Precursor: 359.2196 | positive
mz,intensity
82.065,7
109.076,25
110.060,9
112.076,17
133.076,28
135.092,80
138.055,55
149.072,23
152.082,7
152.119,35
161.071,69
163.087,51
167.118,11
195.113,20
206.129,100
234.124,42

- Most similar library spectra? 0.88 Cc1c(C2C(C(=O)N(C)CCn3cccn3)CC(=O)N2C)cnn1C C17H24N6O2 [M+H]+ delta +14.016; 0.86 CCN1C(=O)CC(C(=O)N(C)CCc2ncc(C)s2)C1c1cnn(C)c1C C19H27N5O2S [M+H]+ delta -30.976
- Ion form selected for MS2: [M+H]+
- Which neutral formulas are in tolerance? C18H26N6O2 (+1.7 ppm), C23H31FS (-2.0 ppm), C15H30N6O2S (-7.7 ppm), C11H31N6O5P (+8.3 ppm), C15H27F5N4 (-9.1 ppm); 41 CHNOPSFCl formulas within 10 ppm
- Which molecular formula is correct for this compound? C18H26N6O2
- Putative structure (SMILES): CCN1C(=O)CC(C(=O)N(C)CCn2cccn2)C1c1cnn(C)c1C
- MS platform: Bruker timsTOF Pro 2
- Energy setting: 40 eV
- Collision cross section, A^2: 183.6
